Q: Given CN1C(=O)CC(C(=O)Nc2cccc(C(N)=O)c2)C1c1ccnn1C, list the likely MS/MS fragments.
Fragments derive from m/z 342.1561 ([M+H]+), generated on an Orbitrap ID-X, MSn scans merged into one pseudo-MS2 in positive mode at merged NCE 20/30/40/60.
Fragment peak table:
BEGIN PEAKS
[149.0708 1.00] C8H9N2O+
[174.0550 0.66] C10H8NO2+
[121.0759 0.52] C7H9N2+
[202.0498 0.47] C11H8NO3+
[55.0178 0.39] C3H3O+
[206.0924 0.25] C10H12N3O2+
[325.1297 0.20] C17H17N4O3+
[94.0650 0.20] C6H8N+
END PEAKS
